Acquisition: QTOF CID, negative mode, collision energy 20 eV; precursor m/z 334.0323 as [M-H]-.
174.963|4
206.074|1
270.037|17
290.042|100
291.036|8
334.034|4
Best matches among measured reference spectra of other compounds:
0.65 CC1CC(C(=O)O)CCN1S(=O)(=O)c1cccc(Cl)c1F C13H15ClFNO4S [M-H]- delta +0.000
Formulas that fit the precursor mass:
C13H15ClFNO4S (+0.4 ppm), C8H13Cl2F2N5O3 (+9.6 ppm), C10H10F5NO6 (-9.7 ppm), C15H11F2N3S2 (+9.9 ppm); 96 CHNOPSFCl formulas within 10 ppm
MolecularFormula:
C13H15ClFNO4S
Major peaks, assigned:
291.036 C11H14ClNO4S-, 290.042 C12H14ClFNO2S-, 174.963 C6H4ClO2S-
Total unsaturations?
6
Detected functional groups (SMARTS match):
carboxylic acid; sulfonamide; benzene ring; piperidine; aryl fluoride; aryl chloride
What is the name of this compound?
1-(4-chloro-2-fluorobenzenesulfonyl)-2-methylpiperidine-3-carboxylic acid
Output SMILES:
CC1C(C(=O)O)CCCN1S(=O)(=O)c1ccc(Cl)cc1F
